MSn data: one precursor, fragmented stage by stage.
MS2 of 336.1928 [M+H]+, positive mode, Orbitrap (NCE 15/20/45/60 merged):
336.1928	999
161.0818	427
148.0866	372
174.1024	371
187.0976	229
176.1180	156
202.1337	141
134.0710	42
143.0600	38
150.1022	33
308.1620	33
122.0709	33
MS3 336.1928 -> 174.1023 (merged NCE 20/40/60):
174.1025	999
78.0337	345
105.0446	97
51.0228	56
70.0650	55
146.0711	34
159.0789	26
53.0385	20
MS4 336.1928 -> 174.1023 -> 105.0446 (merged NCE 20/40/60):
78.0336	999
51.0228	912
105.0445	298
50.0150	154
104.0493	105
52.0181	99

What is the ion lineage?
C18H22N7+ -(C8H10N4)-> C10H12N3+ -(C4H7N)-> C6H5N2+
Question: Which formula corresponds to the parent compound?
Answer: C18H21N7
Question: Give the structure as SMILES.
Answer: c1nc(C2CCC2)cc(N2CCN(c3ncnc4cc[nH]c34)CC2)n1
